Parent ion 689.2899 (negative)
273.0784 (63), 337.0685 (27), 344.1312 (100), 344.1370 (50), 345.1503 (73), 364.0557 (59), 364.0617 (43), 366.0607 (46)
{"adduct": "[2M-H]-", "neutral_mass": "345.1489", "formula": "C18H20FN3O3", "instrument": "Bruker timsTOF Pro 2", "collision_energy": "60 eV", "ccs": "248.8"}
